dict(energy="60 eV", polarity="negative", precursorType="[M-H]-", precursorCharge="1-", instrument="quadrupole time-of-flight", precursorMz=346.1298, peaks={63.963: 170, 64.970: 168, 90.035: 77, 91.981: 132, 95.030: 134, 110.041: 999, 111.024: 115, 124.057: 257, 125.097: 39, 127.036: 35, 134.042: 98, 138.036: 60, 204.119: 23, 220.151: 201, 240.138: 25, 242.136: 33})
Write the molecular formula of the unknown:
C16H23F2NO3S
Deduced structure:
O=S(=O)(Cc1c(F)cccc1F)NCC1(CCO)CCCCC1
